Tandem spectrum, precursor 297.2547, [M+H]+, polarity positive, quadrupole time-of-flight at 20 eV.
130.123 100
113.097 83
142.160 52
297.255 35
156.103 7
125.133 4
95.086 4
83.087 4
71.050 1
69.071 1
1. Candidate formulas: C17H32N2O2 (+3.5 ppm), C12H30F2N6 (-8.7 ppm), C10H29FN8O (+8.7 ppm)
2. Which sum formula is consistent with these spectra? C17H32N2O2
3. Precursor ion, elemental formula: C17H33N2O2+
4. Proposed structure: CC1CC(C)CC(CNC(=O)NCC2CCOCC2C)C1
